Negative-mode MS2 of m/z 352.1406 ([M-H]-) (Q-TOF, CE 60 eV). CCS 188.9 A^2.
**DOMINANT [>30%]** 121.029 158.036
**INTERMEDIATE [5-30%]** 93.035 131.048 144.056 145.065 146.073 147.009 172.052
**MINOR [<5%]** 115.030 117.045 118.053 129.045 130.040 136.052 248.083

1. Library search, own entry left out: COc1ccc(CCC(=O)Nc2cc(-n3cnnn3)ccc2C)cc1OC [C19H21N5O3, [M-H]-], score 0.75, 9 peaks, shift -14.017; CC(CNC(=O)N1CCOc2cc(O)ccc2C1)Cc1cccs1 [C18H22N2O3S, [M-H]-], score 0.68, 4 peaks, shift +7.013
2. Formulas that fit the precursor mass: C17H23NO7 (+1.2 ppm), C18H19N5O3 (-2.6 ppm), C12H24ClN5O5 (+3.6 ppm); 52 CHNOPSFCl formulas within 10 ppm
3. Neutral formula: C18H19N5O3
4. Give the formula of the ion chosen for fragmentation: C18H18N5O3-
5. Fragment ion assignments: 144.056 C8H6N3-; 131.048 C9H7O-; 121.029 C7H5O2-; 93.035 C6H5O-
6. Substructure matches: amide, methoxy, benzene ring
7. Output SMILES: COc1ccc(OC)c(CC(=O)Nc2ccc(C)c(-n3cnnn3)c2)c1
8. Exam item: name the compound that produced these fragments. 2-(2,5-dimethoxyphenyl)-N-[4-methyl-3-(1H-1,2,3,4-tetrazol-1-yl)phenyl]acetamide
